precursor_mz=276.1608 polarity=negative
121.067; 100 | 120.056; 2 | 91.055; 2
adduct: [M-H]-
formula: C16H23NO3
precursor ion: C16H22NO3-
smiles: Cc1ccc(C)c(OCCCN2CCC(C(=O)O)C2)c1
name: 1-[3-(2,5-dimethylphenoxy)propyl]pyrrolidine-3-carboxylic acid
instrument: Bruker timsTOF Pro 2
collision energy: 60 eV
ccs: 171.0
